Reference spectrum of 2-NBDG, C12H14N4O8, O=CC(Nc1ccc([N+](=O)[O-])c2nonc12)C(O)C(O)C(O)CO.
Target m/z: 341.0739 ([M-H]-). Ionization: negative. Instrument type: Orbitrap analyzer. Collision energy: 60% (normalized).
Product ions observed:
* 176.034 213 [C7H4N4O2-]
* 162.031 195
* 158.036 178 [C8H4N3O-]
* 146.036 999 [C7H4N3O-]
* 136.015 150 [C5H2N3O2-]
* 129.033 149 [C7H3N3-]
* 128.025 179 [C7H2N3-]
* 119.025 474 [C6H3N2O-]
* 116.025 972 [C6H2N3-]
* 103.030 160 [C6H3N2-]
* 91.030 158 [C5H3N2-]
* 45.993 726 [NO2-]
